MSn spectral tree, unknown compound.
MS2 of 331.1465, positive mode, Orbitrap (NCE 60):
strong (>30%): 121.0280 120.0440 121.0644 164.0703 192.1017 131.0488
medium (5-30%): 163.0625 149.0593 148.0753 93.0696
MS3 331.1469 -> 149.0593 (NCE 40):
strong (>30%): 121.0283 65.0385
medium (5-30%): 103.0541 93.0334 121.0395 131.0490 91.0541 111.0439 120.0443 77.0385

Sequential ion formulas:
C18H23N2O2S+ -(C9H14N2S)-> C9H9O2+
Which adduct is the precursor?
[M+H]+
So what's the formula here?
C18H22N2O2S
Structure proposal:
CCOc1ccccc1C(=O)NCCN1CCc2sccc2C1
